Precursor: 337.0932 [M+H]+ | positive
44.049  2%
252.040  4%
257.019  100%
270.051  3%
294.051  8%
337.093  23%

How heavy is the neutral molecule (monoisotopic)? 336.0856. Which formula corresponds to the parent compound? C15H14F2N4OS. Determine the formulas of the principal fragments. 294.051 C13H10F2N3OS+, 252.040 C11H8F2N3S+. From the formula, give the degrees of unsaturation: 10. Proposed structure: CC(C#N)CN(C)C(=O)c1csc(Nc2cc(F)cc(F)c2)n1. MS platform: Orbitrap ID-X. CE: NCE 20.
